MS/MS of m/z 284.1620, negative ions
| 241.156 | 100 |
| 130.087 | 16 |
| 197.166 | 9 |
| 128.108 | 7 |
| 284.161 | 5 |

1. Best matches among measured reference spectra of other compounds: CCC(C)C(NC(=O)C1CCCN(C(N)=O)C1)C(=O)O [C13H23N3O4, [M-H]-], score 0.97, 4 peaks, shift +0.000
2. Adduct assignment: [M-H]-
3. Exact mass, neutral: 285.1689
4. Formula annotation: C13H23N3O4
5. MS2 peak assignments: 241.156 C12H21N2O3-, 197.166 C11H21N2O-, 130.087 C6H12NO2-
6. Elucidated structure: CC(C)CC(NC(=O)C1CCCN(C(N)=O)C1)C(=O)O
7. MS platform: Bruker timsTOF Pro 2
8. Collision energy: stepped 20/40/60 eV
9. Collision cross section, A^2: 169.7
